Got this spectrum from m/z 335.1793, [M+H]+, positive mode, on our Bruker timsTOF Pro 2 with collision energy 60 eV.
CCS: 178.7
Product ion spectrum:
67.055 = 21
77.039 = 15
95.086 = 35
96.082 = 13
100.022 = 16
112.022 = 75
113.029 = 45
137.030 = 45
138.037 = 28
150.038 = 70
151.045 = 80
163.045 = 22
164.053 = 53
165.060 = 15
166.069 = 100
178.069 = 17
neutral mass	334.1715
fragments	166.069 C9H12NS+, 164.053 C9H10NS+, 151.045 C8H9NS+, 150.038 C8H8NS+, 137.030 C7H7NS+, 113.029 C5H7NS+, 112.022 C5H6NS+, 95.086 C7H11+
formula	C18H26N2O2S
groups	amide; alcohol; piperidine; thiazole
smiles	Cc1csc(CC2(O)CCN(C(=O)C(C3CC3)C3CC3)CC2)n1
name	2,2-dicyclopropyl-1-{4-hydroxy-4-[(4-methyl-1,3-thiazol-2-yl)methyl]piperidin-1-yl}ethan-1-one
